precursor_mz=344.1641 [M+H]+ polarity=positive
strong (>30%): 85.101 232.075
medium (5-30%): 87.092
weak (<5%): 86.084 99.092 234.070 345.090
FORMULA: C15H25N3O4S
FRAGMENTS: 232.075 C8H14N3O3S+, 87.092 C4H11N2+, 86.084 C4H10N2+, 85.101 C6H13+
RDBE: 5
SMILES: CC(C)C(C)(C)C(=O)N1CCN(S(=O)(=O)Cc2ccon2)CC1
NAME: 2,2,3-trimethyl-1-{4-[(1,2-oxazol-3-yl)methanesulfonyl]piperazin-1-yl}butan-1-one
INSTRUMENT: Bruker timsTOF Pro 2
COLLISION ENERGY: 20/40/60 eV combined
CCS: 178.2
